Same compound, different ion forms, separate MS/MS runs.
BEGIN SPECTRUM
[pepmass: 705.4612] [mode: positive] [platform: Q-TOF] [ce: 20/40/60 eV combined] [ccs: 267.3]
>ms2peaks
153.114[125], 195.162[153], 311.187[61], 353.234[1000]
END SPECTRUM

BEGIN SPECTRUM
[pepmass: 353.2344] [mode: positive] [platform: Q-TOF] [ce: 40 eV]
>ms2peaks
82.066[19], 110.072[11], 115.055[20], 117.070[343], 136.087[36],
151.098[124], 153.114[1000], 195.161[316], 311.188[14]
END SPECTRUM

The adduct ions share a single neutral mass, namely 352.2270 from 705.4612 as [2M+H]+; 352.2271 from 353.2344 as [M+H]+.
Question: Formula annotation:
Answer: C21H28N4O
Question: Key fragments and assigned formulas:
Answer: from the [M+H]+ precursor, 195.161 C10H19N4+; 153.114 C7H13N4+; 151.098 C7H11N4+; 136.087 C7H10N3+; 117.070 C9H9+
Question: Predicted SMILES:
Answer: CC(C)n1cnnc1C1CCN(C(=O)CC2CCc3ccccc32)CC1
